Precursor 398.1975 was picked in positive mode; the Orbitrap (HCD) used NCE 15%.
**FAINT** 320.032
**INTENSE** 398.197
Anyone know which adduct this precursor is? [M+H]+. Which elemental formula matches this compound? C24H23N5O.
